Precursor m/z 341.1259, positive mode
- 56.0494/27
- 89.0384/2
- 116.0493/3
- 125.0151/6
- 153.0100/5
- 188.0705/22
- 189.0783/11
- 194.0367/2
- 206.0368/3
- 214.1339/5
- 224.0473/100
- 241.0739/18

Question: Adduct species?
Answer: [M+H]+
Question: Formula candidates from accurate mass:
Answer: C16H21ClN2O4 (-1.1 ppm), C10H16N10O2S (+2.3 ppm), C11H18F2N4O6 (-2.4 ppm), C17H22ClFN2S (+2.9 ppm), C13H22ClFN2O5 (-4.4 ppm); 37 CHNOPSFCl formulas within 5 ppm
Question: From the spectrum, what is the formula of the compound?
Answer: C16H21ClN2O4
Question: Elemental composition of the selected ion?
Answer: C16H22ClN2O4+
Question: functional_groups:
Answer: lactam, carbamate, benzene ring, aryl chloride
Question: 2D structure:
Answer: CC(C)(C)OC(=O)NCCN1Cc2cc(Cl)ccc2OCC1=O
Question: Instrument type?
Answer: Orbitrap ID-X, MSn scans merged into one pseudo-MS2
Question: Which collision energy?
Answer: merged NCE 20/30/40/60
